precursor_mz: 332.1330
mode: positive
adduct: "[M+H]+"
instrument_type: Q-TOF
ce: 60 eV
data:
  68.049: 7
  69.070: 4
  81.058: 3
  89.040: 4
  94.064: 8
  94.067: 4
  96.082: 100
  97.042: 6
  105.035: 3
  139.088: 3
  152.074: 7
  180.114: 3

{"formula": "C13H16F3N5O2", "smiles": "Cc1nc(CN2CCCCC2c2nnc(CC(F)(F)F)o2)no1"}
